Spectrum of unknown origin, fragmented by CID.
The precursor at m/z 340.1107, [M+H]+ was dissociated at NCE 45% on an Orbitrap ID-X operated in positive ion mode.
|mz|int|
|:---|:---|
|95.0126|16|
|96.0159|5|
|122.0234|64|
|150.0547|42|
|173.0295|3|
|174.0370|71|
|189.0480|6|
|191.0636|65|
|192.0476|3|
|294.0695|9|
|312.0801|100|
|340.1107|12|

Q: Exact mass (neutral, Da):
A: 339.1041
Q: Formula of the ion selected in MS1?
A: C18H18N3O2S+
Q: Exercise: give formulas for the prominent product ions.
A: 312.0801 C16H14N3O2S+, 191.0636 C10H11N2S+, 174.0370 C10H8NS+
Q: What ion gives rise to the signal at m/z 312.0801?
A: C16H14N3O2S+
Q: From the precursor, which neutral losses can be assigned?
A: C2H4 (ethylene) to 312.0801
Q: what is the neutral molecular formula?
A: C18H17N3O2S
Q: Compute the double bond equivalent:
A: 12
Q: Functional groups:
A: amide; pyridine; thiophene
Q: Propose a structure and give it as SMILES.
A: CCOc1ccc(C(=O)NCc2cncc(-c3cccs3)c2)cn1
